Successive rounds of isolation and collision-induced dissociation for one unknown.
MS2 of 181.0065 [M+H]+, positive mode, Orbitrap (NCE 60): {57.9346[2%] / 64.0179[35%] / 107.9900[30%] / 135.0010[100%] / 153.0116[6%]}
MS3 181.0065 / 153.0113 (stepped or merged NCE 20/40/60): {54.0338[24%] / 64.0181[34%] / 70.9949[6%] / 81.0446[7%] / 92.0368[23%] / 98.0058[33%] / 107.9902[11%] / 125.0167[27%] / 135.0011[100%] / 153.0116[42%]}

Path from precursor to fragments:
C7H5N2O2S+, minus CO gives C6H5N2OS+
{"formula": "C7H4N2O2S", "smiles": "O=C(O)c1ncnc2sccc12"}
